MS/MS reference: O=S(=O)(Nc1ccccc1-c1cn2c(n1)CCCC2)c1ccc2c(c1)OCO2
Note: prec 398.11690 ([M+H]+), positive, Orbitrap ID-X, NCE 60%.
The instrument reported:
131.06007	3
132.06783	13
145.07571	8
163.03242	2
172.08673	3	C10H10N3+
197.10734	16	C13H13N2+
198.10264	3	C12H12N3+
212.11835	26	C13H14N3+
213.12609	100
